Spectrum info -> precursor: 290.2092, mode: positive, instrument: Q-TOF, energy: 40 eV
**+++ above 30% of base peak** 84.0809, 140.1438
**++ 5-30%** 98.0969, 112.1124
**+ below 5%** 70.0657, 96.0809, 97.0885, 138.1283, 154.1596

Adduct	[M+H]+
Diagnostic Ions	84.0809 = tetrahydropyridinium (piperidine type)
Formula	C14H23N7
Rdbe	7
Smiles	C1(CNc2ccc3nnnn3n2)CCCCN1CCCC
